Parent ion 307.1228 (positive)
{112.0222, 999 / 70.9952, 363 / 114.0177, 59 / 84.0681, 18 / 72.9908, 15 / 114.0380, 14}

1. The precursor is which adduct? [M+H]+
2. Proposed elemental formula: C14H18N4O2S
3. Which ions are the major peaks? 112.0222 C5H6NS+
4. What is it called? 1-(3-methyl-1,2-oxazole-5-carbonyl)-4-[(2-methyl-1,3-thiazol-4-yl)methyl]piperazine
5. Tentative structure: Cc1cc(C(=O)N2CCN(Cc3csc(C)n3)CC2)on1
6. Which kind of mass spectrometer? Bruker timsTOF Pro 2
7. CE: 40 eV
8. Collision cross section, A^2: 175.6
